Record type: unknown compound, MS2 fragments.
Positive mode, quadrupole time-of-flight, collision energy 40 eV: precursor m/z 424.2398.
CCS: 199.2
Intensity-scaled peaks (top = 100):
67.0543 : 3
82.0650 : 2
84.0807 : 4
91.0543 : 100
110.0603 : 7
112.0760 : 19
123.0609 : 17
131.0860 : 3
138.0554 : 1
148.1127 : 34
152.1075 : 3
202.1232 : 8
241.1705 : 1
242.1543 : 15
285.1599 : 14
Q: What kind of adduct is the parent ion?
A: [M+H]+
Q: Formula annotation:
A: C25H30FN3O2
Q: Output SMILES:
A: Cc1cccc(F)c1CNC(=O)N1CCC(C(=O)N(Cc2ccccc2)C2CC2)CC1
